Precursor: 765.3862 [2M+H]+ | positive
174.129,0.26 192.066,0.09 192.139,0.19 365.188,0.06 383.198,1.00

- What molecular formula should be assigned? C22H26N2O4
- Give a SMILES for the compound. CCC(=O)Nc1ccc(O)c(C(=O)N2CCCC(CO)(c3ccccc3)C2)c1
- Instrument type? Bruker timsTOF Pro 2
- Which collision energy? stepped 20/40/60 eV
- CCS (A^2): 273.8
